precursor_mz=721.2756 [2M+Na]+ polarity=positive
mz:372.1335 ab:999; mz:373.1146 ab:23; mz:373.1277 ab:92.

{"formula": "C20H19N3O3", "precursor_ion": "C40H38N6NaO6+", "rdbe": "13", "instrument": "Bruker timsTOF Pro 2", "collision_energy": "40 eV", "ccs": "274.7"}
